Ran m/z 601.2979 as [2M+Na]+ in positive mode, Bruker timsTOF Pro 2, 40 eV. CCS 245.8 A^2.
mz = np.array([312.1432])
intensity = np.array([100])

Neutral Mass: 289.1539
Formula: C14H19N5O2
Precursor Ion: C28H38N10NaO4+
Fragments: 312.1432 C14H19N5NaO2+
